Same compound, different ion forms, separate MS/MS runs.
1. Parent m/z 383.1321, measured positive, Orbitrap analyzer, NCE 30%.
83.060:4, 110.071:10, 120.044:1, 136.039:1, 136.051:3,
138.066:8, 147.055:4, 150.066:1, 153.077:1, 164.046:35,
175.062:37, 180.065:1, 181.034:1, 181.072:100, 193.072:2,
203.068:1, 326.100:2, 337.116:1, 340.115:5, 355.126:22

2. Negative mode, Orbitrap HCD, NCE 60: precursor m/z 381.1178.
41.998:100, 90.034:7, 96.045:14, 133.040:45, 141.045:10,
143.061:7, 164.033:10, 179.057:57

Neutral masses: 382.1248 from 383.1321 as [M+H]+; 382.1251 from 381.1178 as [M-H]-.
1. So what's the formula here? C15H14N10O3
2. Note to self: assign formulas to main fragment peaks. from the [M+H]+ precursor, 181.072 C7H9N4O2+, 175.062 C8H7N4O+, 164.046 C7H6N3O2+, 138.066 C6H8N3O+, 110.071 C5H8N3+
3. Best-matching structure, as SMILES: Cn1ccnc1C1(CNC(=O)c2ccc(-c3nn[nH]n3)cn2)NC(=O)NC1=O
